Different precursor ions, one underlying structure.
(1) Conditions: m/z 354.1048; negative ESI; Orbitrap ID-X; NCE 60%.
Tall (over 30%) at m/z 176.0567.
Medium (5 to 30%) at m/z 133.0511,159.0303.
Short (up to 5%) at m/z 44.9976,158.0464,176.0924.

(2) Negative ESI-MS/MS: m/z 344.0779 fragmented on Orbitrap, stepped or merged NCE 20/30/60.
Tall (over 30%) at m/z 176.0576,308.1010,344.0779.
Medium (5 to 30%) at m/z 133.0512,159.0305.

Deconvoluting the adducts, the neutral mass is 309.1066 from 354.1048 as [M+HCOO]-; 309.1085 from 344.0779 as [M+Cl]-.
formula: C12H15N5O5
fragments: from the [M+Cl]- precursor, 308.1010 C12H14N5O5-; 176.0576 C7H6N5O-; 133.0512 C5H9O4-
smiles: NC(=O)c1cn(C2OC(CO)C(O)C2O)c2ncnc(N)c12
name: sangivamycin
